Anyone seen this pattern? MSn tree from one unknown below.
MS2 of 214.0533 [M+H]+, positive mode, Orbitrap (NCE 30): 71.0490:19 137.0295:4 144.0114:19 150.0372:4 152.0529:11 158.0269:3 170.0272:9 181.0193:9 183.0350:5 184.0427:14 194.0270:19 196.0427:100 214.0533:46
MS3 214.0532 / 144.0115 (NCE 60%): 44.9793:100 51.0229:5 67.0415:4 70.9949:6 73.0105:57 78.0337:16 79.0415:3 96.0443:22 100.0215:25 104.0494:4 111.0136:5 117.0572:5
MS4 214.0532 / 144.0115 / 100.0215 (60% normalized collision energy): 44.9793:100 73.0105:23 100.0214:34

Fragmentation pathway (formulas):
C9H12NO3S+, minus C4H6O gives C5H6NO2S+, minus CO2 gives C4H6NS+
- Formula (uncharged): C9H11NO3S
- Connectivity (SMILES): Cc1nc(C2CCCO2)sc1C(=O)O
